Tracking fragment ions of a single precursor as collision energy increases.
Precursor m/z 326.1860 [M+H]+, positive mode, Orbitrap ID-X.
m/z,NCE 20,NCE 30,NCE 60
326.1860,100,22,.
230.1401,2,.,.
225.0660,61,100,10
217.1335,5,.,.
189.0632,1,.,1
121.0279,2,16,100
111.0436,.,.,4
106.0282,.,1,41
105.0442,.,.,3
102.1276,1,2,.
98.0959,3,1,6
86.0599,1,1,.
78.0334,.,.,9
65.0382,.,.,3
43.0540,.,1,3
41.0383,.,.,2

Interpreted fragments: 225.0660 C13H9N2O2+; 106.0282 C6H4NO+
Formula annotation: C19H23N3O2
Structural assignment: CCCN(CCC)C(=O)c1ccc(NC(=O)c2ccncc2)cc1
